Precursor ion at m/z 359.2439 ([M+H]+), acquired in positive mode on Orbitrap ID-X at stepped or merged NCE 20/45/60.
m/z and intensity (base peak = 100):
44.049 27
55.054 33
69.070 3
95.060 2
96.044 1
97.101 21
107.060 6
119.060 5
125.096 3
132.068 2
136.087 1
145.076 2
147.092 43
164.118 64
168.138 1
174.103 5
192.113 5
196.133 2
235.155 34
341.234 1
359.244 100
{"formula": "C20H30N4O2", "groups": "amide; aniline nitrogen; pyridine; pyrrolidine", "smiles": "CC(NC(=O)CC1CCCCC1)C(=O)NC1CCN(c2ccccn2)C1"}
